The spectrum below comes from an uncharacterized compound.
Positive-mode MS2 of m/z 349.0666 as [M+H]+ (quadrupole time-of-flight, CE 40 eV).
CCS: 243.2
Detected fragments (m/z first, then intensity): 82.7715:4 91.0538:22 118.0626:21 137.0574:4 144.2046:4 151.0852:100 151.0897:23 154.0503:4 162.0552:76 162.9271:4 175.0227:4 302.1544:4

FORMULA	C13H14F2N2O5S
SMILES	O=C1OCCN1c1ccc(S(=O)(=O)N2CC(OC(F)F)C2)cc1
